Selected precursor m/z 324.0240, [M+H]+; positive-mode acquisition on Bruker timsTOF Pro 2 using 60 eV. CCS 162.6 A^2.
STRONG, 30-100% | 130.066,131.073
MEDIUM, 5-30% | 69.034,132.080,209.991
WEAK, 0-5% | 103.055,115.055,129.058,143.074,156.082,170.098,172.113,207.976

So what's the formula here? C14H14BrNO3. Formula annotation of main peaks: 209.991 C9H9BrN+, 130.066 C9H8N+, 69.034 C4H5O+. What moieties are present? carboxylic acid, amide, benzene ring, aryl bromide. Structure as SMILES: O=C(O)C1CCN(C(=O)C2CC2)c2ccc(Br)cc21.
